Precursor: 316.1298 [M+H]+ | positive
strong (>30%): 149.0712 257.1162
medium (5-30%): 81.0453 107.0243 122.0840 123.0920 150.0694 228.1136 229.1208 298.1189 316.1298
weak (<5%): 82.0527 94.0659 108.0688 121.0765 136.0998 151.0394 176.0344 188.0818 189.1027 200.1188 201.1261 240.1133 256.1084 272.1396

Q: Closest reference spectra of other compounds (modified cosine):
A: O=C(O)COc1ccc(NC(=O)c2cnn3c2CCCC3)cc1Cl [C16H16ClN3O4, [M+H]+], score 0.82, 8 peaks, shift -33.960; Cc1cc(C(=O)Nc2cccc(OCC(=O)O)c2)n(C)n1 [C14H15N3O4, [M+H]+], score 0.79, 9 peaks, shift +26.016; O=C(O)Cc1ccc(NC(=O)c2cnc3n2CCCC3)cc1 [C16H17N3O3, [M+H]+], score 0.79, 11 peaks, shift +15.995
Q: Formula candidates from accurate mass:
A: C8H19ClFN7O3 (+1.0 ppm), C16H17N3O4 (+2.0 ppm), C10H19F2N3O6 (-5.3 ppm); 43 CHNOPSFCl formulas within 10 ppm
Q: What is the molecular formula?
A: C16H17N3O4
Q: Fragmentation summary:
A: 298.1189 C16H16N3O3+, 228.1136 C13H14N3O+, 149.0712 C8H9N2O+, 123.0920 C7H11N2+, 122.0840 C7H10N2+, 107.0243 C5H3N2O+, 82.0527 C4H6N2+, 81.0453 C4H5N2+
Q: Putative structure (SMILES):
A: COc1cc(NC(=O)c2cnc3n2CCCC3)ccc1C(=O)O
Q: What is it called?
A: 4-{5H,6H,7H,8H-imidazo[1,2-a]pyridine-3-amido}-2-methoxybenzoic acid
Q: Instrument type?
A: Bruker timsTOF Pro 2
Q: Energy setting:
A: 40 eV
Q: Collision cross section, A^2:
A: 181.8
